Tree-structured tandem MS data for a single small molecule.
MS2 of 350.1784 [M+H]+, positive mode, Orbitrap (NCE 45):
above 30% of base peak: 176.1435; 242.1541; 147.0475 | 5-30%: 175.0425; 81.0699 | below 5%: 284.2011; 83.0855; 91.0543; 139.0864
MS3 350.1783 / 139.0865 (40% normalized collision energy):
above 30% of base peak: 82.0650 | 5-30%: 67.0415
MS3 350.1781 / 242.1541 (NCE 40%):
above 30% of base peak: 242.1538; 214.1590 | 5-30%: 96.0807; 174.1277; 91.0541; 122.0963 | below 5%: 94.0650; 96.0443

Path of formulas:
C19H28NO3S+, minus C3H8O2S gives C16H20NO+
1. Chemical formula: C19H27NO3S
2. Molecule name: 3-[2-(4-benzylpiperidin-1-yl)-2-oxoethyl]-1lambda6-thiane-1,1-dione
3. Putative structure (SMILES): O=C(CC1CCCS(=O)(=O)C1)N1CCC(Cc2ccccc2)CC1
